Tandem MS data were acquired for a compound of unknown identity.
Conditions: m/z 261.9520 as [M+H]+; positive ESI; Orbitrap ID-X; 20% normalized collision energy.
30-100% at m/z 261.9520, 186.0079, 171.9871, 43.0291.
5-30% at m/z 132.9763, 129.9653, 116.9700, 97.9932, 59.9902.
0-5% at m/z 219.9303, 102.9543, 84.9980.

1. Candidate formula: C5H3N5O2S3
2. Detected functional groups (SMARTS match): aniline nitrogen, nitro, thiazole
3. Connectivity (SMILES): Nc1nnc(Sc2ncc([N+](=O)[O-])s2)s1
